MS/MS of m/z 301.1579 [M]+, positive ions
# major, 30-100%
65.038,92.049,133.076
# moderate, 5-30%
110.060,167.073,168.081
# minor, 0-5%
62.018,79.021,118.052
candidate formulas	C20H19N3 (+1.8 ppm), C17H20FN3O (-2.0 ppm), C10H17F2N9 (+3.2 ppm), C12H23N5O2S (+4.0 ppm); 9 CHNOPSFCl formulas within 5 ppm
formula	C20H19N3
fragments	168.081 C12H10N+, 167.073 C12H9N+, 133.076 C8H9N2+, 118.052 C7H6N2+, 92.049 C6H6N+
smiles	CC(=NN(c1ccccc1)c1ccccc1)c1ccc(N)cc1
instrument	Orbitrap ID-X
collision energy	60% (normalized)
